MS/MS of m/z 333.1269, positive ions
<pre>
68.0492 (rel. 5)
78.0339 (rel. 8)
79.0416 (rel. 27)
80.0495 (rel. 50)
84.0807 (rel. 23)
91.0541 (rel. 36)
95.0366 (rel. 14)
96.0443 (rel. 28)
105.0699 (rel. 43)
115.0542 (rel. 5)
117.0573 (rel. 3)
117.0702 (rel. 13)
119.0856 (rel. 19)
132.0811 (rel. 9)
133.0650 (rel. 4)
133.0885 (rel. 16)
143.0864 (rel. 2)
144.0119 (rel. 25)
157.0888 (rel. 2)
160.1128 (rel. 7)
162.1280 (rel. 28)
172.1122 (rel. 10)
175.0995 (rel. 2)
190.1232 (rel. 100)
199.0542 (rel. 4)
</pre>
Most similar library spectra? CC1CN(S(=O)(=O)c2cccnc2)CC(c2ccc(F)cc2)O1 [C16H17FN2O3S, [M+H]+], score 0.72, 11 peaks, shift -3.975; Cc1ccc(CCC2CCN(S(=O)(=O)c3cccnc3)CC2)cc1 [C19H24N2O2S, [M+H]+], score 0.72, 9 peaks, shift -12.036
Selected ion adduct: [M+H]+
Determine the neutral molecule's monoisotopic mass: 332.1195
Possible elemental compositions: C17H20N2O3S (+0.5 ppm), C12H23F2O6P (-1.2 ppm), C13H22ClN4O2P (+8.2 ppm), C14H21ClF4O2 (+9.0 ppm); 72 CHNOPSFCl formulas within 10 ppm
From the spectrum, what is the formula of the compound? C17H20N2O3S
Label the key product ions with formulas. 190.1232 C12H16NO+, 162.1280 C11H16N+, 105.0699 C8H9+, 91.0541 C7H7+, 80.0495 C5H6N+
Key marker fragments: 91.0541 = benzyl/tropylium
Enter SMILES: CC1COC(c2ccccc2)C(C)N1S(=O)(=O)c1cccnc1
Instrument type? Bruker timsTOF Pro 2
Energy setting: 40 eV
Collision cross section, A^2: 169.2
